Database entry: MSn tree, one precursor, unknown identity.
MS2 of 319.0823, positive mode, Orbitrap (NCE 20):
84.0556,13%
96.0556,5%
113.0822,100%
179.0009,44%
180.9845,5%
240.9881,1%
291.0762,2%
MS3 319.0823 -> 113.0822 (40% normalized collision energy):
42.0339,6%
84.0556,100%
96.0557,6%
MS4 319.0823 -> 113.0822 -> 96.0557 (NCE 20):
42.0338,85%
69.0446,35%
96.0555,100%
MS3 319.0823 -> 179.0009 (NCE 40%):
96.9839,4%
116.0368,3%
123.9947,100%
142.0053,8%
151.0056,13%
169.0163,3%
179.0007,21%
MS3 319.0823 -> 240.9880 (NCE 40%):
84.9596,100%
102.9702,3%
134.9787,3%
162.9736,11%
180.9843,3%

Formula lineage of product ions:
C12H12ClN8O+ -(C8H3ClN4O)-> C4H9N4+ -(H3N)-> C4H6N3+
Question: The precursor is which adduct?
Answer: [M+H]+
Question: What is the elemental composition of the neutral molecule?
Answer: C12H11ClN8O
Question: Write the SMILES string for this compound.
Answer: Cn1cnnc1CNC(=O)c1ccc(-n2cnnn2)cc1Cl
